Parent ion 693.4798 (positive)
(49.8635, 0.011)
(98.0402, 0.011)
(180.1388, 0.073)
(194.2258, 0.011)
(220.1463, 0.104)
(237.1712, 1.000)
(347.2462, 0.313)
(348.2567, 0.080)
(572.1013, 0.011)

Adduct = [2M+H]+
Formula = C19H30N4O2
Fragments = 237.1712 C12H21N4O+, 220.1463 C12H18N3O+, 180.1388 C11H18NO+
Groups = amide, pyrrolidine, pyrazole
Smiles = CC(C)Cc1cc(C(=O)NC2CCN(C(=O)C3CCCCC3)C2)[nH]n1
Instrument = Bruker timsTOF Pro 2
Collision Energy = 60 eV
Ccs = 272.5
